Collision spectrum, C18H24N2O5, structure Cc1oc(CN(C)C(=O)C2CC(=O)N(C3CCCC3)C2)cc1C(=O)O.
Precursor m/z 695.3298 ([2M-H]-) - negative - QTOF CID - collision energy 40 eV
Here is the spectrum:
m/z	209.1309	249.1248	303.1709	347.1605
norm. int.	3	12	49	100
